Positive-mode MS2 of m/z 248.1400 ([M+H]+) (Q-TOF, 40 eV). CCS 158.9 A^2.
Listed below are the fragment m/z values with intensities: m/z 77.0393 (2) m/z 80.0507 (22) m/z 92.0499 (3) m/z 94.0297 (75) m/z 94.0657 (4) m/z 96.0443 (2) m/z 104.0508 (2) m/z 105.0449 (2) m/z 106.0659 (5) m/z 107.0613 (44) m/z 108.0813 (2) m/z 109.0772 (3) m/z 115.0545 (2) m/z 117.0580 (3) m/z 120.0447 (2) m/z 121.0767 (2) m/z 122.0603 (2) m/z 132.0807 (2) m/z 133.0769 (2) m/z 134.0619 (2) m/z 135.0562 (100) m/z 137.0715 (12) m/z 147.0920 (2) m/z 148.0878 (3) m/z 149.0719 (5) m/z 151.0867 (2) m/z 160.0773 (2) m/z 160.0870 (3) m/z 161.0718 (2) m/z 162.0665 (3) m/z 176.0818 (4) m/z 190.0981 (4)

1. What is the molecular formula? C13H17N3O2
2. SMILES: Cc1ncc(C(=O)N(C2CC2)C2COC2)c(C)n1
